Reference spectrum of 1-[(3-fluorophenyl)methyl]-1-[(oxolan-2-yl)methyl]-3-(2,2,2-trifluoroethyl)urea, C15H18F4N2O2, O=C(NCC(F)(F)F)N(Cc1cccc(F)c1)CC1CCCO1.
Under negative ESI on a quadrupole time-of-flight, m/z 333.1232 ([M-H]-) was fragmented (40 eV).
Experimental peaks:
75.0247 61
76.0008 81 C2F2N-
95.0308 999 C6H4F-
103.9957 622 C3F2NO-
109.0462 593 C7H6F-
120.0246 38 C7H3FN-
124.0005 76 C3HF3NO-
134.0413 36 C8H5FN-
136.0575 116
150.0722 137 C9H9FN-
208.1117 46
